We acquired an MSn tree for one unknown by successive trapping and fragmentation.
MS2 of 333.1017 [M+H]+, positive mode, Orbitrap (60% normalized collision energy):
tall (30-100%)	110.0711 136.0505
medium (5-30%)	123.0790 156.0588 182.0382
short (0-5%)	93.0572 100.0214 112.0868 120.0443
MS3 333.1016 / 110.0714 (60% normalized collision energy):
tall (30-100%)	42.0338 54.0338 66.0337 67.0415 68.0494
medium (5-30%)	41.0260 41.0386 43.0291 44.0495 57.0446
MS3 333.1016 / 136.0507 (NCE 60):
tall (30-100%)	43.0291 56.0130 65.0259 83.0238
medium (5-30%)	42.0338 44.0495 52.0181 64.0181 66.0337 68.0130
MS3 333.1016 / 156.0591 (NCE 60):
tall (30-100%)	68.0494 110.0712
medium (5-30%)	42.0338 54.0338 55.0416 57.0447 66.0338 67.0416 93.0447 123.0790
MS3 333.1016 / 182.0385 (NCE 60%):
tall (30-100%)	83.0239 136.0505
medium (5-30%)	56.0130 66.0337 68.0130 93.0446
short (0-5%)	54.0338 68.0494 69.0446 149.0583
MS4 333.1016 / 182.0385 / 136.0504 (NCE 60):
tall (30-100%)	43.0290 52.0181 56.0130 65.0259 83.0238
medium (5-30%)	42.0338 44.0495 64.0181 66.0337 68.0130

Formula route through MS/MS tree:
C15H17N4O3S+, minus C10H9NO3S gives C5H8N3+
C15H17N4O3S+, minus C9H11NO2S gives C6H6N3O+
C15H17N4O3S+, minus C9H7NO3 gives C6H10N3S+
C15H17N4O3S+, minus C8H9NO2 gives C7H8N3OS+, minus CH2S gives C6H6N3O+
Question: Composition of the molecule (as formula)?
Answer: C15H16N4O3S
Question: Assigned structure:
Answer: COC(=O)c1ccc(NC(=O)Nc2c3c(nn2C)CSC3)cc1
